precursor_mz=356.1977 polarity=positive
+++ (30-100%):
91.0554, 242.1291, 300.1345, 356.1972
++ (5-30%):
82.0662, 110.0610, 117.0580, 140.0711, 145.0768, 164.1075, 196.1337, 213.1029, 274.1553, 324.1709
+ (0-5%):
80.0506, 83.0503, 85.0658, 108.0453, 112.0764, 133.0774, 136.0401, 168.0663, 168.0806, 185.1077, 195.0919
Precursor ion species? [M+H]+
Formula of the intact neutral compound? C20H25N3O3
Assign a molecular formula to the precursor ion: C20H26N3O3+
Annotate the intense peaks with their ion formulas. 300.1345 C16H18N3O3+; 242.1291 C14H16N3O+; 91.0554 C7H7+
Structure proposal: COC1(c2nc(Cc3ccccc3)no2)CCN(C(=O)CC2CC2)CC1
Which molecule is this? 1-[4-(3-benzyl-1,2,4-oxadiazol-5-yl)-4-methoxypiperidin-1-yl]-2-cyclopropylethan-1-one
Instrument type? Bruker timsTOF Pro 2
CE: 20/40/60 eV combined
CCS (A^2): 186.3
